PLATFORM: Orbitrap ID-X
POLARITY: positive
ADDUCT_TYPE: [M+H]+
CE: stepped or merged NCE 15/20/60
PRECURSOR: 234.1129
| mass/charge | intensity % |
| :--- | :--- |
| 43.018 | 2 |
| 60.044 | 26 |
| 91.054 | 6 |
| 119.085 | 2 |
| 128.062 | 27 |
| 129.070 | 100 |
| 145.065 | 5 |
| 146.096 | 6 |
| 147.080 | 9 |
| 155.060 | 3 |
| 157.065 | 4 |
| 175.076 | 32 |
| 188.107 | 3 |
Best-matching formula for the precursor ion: C13H16NO3+. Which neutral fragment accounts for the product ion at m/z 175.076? C2H5NO. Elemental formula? C13H15NO3. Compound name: 1-acetamido-1,2,3,4-tetrahydronaphthalene-1-carboxylic acid. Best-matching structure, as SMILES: CC(=O)NC1(C(=O)O)CCCc2ccccc21.
